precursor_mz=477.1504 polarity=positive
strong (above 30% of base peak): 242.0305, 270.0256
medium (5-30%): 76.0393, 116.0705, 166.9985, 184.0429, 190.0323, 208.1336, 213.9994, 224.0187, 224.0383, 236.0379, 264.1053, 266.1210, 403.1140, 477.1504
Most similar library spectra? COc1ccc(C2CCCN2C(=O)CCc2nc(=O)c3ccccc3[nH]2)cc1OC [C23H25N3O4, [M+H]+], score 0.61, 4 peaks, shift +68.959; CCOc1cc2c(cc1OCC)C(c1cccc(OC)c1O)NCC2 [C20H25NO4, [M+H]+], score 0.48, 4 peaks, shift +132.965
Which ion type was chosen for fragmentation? [M+H]+
Formula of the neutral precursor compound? C23H28N2O5S2
Which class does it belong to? Carboxylic acids and derivatives / Amino acids, peptides, and analogues
Which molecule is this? Temocapril
Which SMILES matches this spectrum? CCOC(=O)C(CCc1ccccc1)NC1CSC(c2cccs2)CN(CC(=O)O)C1=O
MS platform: Orbitrap ID-X
Collision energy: NCE 20
